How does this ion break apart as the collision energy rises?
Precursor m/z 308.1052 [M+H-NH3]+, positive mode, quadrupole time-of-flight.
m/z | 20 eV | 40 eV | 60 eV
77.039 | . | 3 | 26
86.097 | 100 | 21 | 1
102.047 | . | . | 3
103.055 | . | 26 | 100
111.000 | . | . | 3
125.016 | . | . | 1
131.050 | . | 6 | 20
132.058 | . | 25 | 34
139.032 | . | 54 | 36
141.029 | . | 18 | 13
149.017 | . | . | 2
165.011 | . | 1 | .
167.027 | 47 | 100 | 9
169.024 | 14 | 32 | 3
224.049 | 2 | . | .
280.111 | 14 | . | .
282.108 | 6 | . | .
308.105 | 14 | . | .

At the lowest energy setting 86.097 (C5H12N+) is the base peak; at the highest, 103.055 (C8H7+) is.
fragments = 280.111 C15H19ClNO2+; 167.027 C9H8ClO+; 139.032 C8H8Cl+; 131.050 C9H7O+; 103.055 C8H7+; 86.097 C5H12N+; 77.039 C6H5+
formula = C16H21ClN2O3
smiles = CCCCN(CC(N)=O)C(=O)C1CCOc2ccc(Cl)cc21
name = 2-[N-butyl-1-(6-chloro-3,4-dihydro-2H-1-benzopyran-4-yl)formamido]acetamide
